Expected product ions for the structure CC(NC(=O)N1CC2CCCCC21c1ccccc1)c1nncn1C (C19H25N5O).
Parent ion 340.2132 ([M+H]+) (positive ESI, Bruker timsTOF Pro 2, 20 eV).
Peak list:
STRONG at m/z 127.098 [C5H11N4+], 153.077 [C6H9N4O+].
MEDIUM at m/z 84.056 [C3H6N3+], 171.117 [C13H15+], 182.104 [C7H12N5O+], 188.144 [C13H18N+], 340.213 [C19H26N5O+].
WEAK at m/z 110.072 [C5H8N3+], 170.104 [C6H12N5O+].
Ion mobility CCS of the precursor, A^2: 178.5
